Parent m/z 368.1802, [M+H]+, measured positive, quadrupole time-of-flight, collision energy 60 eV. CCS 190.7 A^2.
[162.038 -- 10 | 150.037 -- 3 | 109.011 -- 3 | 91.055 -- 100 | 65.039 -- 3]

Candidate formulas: C18H23F6N (-1.5 ppm), C21H25N3OS (+3.0 ppm), C13H29N5O3S2 (+4.7 ppm), C14H27F5NO2P (+8.1 ppm); 57 CHNOPSFCl formulas within 10 ppm. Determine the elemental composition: C21H25N3OS. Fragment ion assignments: 162.038 C9H8NS+; 150.037 C8H8NS+; 91.055 C7H7+. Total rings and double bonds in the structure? 11. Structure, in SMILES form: CC(C)N(CC(=O)NCCc1nc2ccccc2s1)Cc1ccccc1. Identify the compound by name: N-[2-(1,3-benzothiazol-2-yl)ethyl]-2-[benzyl(propan-2-yl)amino]acetamide.
